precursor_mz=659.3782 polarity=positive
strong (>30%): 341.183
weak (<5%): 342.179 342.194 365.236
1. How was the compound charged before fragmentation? [2M+Na]+
2. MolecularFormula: C18H26N2O3
3. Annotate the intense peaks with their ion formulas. 341.183 C18H26N2NaO3+
4. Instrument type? Bruker timsTOF Pro 2
5. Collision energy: 20 eV
6. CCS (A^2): 244.0
